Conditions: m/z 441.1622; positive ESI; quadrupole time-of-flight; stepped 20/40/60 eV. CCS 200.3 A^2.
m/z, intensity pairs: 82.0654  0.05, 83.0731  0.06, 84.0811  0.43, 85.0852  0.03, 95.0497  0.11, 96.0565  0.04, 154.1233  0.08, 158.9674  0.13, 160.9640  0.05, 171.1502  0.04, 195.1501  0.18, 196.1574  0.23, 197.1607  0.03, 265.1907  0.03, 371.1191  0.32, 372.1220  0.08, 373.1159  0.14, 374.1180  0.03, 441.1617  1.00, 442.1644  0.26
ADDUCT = [M+H]+
FORMULA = C21H29ClN2O4S
SMILES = CC(C)C(=O)N1CCC(NC(=O)C2(S(=O)(=O)c3ccc(Cl)cc3)CCCC2)CC1
